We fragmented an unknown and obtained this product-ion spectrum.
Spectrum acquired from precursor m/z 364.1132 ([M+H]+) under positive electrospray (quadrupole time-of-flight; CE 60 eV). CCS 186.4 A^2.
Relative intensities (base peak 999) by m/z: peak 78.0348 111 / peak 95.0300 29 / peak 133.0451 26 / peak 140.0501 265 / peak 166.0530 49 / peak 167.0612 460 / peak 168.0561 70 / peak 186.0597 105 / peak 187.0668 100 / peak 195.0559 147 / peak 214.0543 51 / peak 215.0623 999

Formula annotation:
C17H18FN3O3S
Resolved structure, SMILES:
O=C(NCC1CCS(=O)(=O)C1)c1cccnc1Nc1ccccc1F
Which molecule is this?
N-[(1,1-dioxo-1lambda6-thiolan-3-yl)methyl]-2-[(2-fluorophenyl)amino]pyridine-3-carboxamide
